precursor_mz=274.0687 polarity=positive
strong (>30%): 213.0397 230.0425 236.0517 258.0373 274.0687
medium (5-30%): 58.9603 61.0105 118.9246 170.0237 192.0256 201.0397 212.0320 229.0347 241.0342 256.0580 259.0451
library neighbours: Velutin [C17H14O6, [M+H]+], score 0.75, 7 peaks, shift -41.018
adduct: [M+H]+
candidate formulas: C7H16NO8P (+0.3 ppm), C12H10F3NO3 (+0.5 ppm), C10H15N3O2S2 (+3.1 ppm); 20 CHNOPSFCl formulas within 5 ppm
formula: C12H10F3NO3
precursor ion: C12H11F3NO3+
groups: methoxy; benzene ring; pyridine; trifluoromethyl
smiles: COc1cc2[nH]c(=O)cc(C(F)(F)F)c2cc1OC
instrument: Orbitrap ID-X
collision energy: NCE 60%
